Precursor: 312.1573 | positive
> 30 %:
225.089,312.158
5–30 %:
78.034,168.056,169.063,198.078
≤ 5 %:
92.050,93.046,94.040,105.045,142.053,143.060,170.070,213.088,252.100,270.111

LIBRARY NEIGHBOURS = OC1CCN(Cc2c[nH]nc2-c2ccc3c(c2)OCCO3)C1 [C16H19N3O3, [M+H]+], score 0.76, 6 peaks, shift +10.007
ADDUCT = [M+H]+
NEUTRAL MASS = 311.1495
FORMULA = C15H17N7O
FRAGMENTS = 225.089 C11H9N6+, 198.078 C10H8N5+, 78.034 C5H4N+
GROUPS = amide; pyridine
SMILES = CC(C)NC(=O)CNc1ccc2nnc(-c3ccccn3)n2n1
INSTRUMENT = Bruker timsTOF Pro 2
COLLISION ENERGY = stepped 20/40/60 eV
CCS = 171.1
